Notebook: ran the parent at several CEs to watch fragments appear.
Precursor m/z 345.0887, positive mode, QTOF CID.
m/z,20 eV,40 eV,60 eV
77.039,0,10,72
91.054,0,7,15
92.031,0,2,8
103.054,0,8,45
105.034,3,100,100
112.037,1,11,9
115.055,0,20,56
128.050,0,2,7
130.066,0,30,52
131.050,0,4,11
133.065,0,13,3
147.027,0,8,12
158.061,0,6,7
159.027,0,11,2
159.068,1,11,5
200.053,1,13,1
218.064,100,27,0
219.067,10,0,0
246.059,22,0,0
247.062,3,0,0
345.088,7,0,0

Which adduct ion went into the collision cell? [M+H]+. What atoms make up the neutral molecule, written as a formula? C15H15F3N2O2S. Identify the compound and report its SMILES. CC(SCc1cc(-c2ccccc2)on1)C(=O)NCC(F)(F)F.
